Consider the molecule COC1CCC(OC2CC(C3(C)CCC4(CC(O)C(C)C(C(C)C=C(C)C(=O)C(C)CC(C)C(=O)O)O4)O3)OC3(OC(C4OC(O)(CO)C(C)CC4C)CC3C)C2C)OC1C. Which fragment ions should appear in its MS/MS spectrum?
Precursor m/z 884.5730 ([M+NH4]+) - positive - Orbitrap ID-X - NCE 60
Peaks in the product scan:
Less abundant: [55.054 [C4H7+]; 93.070 [C7H9+]; 95.085 [C7H11+]; 109.065 [C7H9O+]; 121.101]
Abundant: [69.070 [C5H9+]; 85.065 [C5H9O+]; 95.049 [C6H7O+]; 107.085; 121.065 [C8H9O+]; 125.096 [C8H13O+]; 149.096 [C10H13O+]]
